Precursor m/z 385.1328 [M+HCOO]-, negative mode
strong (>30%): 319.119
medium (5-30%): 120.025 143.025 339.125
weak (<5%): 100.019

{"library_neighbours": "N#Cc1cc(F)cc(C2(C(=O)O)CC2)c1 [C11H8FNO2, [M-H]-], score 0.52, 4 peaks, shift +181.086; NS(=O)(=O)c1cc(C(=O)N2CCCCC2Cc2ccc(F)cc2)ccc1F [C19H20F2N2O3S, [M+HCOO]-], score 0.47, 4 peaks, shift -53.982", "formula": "C18H17FN4O2", "precursor_ion": "C19H18FN4O4-", "smiles": "CN(CC(N)=O)C(=O)c1cccc(NCc2ccc(F)c(C#N)c2)c1", "instrument": "Bruker timsTOF Pro 2", "collision_energy": "stepped 20/40/60 eV", "ccs": "199.8"}
